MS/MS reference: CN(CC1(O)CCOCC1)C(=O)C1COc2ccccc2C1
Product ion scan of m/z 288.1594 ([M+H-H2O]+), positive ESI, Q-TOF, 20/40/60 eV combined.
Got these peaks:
MAJOR: 105.071 [C8H9+], 288.160 [C17H22NO3+] | MODERATE: 80.048 [C5H6N+], 97.065 [C6H9O+], 110.097 [C7H12N+], 128.108 [C7H14NO+], 133.066 [C9H9O+], 258.149 [C16H20NO2+]
CCS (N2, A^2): 168.7
